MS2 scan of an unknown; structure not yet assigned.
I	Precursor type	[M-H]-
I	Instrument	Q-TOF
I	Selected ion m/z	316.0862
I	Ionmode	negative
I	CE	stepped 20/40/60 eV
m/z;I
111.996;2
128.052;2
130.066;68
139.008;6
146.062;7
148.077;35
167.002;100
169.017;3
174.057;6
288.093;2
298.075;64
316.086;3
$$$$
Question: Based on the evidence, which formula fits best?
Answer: C16H16ClN3O2
Question: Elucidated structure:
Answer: O=C(NCc1ccc(Cl)cn1)NC1c2ccccc2CC1O
